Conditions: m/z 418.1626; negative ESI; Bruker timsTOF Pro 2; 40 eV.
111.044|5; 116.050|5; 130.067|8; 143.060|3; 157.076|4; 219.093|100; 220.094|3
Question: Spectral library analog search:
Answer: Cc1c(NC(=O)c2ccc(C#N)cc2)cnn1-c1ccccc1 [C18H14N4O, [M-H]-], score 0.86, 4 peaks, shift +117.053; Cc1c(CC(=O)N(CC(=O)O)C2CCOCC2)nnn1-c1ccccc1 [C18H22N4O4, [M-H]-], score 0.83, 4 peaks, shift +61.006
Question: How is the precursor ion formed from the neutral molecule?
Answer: [M+HCOO]-
Question: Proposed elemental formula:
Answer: C20H19N7O
Question: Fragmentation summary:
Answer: 219.093 C15H11N2-; 157.076 C10H9N2-; 143.060 C9H7N2-
Question: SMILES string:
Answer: CN(Cc1cn(-c2ccccc2)nc1-c1ccccc1)C(=O)Cn1cnnn1
